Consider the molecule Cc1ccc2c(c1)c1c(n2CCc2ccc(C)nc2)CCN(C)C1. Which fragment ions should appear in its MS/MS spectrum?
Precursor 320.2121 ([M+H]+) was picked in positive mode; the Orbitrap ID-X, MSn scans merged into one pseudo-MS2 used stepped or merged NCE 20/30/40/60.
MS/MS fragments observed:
44.0494,45 51.0229,48
65.0385,81 77.0385,46
91.0541,25 92.0493,44
93.0698,25 95.0490,69
120.0806,796 158.0962,51
171.1042,30 245.1069,72
246.1147,162 247.1226,39
259.1224,25 261.1381,370
262.1459,293 277.1695,1000
320.2118,41
